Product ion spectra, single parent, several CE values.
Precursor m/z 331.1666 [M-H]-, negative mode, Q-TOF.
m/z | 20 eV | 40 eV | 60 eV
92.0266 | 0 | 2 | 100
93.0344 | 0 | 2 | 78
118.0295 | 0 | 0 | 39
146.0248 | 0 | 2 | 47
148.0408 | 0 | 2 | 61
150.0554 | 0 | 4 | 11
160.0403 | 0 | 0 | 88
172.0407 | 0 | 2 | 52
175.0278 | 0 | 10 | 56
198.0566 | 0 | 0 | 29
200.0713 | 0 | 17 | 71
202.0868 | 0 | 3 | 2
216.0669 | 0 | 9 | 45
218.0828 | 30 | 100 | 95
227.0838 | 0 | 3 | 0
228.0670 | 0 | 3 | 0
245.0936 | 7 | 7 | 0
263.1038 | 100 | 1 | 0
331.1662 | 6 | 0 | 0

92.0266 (C6H4O-) becomes the base peak at high energy, while 263.1038 (C13H15N2O4-) holds that role at low energy.
Product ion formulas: 263.1038 C13H15N2O4-; 218.0828 C12H12NO3-; 216.0669 C12H10NO3-; 200.0713 C12H10NO2-; 198.0566 C12H8NO2-; 160.0403 C9H6NO2-; 150.0554 C8H8NO2-; 148.0408 C8H6NO2-. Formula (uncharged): C18H24N2O4. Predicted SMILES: CC(C)=CCOc1cccc(C(=O)N2CCCC(O)(C(N)=O)C2)c1.
